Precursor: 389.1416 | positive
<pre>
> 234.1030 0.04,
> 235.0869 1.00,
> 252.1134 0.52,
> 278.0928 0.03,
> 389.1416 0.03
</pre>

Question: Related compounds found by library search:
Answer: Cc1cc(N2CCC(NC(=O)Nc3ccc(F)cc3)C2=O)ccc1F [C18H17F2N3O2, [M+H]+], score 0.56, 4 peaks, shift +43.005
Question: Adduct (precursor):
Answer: [M+H]+
Question: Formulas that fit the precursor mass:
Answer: C22H17FN4O2 (+2.0 ppm), C14H18F6N4O2 (+2.4 ppm), C22H20N4OS (-3.8 ppm); 64 CHNOPSFCl formulas within 5 ppm
Question: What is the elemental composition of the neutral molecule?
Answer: C22H17FN4O2
Question: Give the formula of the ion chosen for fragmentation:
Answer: C22H18FN4O2+
Question: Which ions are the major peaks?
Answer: 252.1134 C15H14N3O+; 235.0869 C15H11N2O+; 234.1030 C15H12N3+
Question: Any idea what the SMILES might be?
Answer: O=C(Nc1ccccc1F)NC1N=C(c2ccccc2)c2ccccc2NC1=O
Question: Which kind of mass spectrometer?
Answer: Orbitrap ID-X
Question: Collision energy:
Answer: NCE 15
